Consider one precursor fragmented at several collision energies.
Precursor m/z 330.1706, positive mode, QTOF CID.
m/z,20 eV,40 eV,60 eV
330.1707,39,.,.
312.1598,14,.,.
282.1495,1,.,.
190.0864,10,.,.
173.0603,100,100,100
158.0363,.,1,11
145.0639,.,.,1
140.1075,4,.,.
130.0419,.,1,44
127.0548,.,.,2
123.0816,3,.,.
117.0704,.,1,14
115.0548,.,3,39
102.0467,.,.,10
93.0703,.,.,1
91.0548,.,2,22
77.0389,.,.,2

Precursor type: [M+H]+
Label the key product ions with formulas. 312.1598 C19H22NO3+, 190.0864 C11H12NO2+, 173.0603 C11H9O2+, 158.0363 C10H6O2+, 130.0419 C9H6O+, 117.0704 C9H9+, 115.0548 C9H7+, 91.0548 C7H7+
Best-fit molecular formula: C19H23NO4
Assigned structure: c1oc2ccc(CC)cc2c1C(=O)NC1CC(O)C12CCOCC2
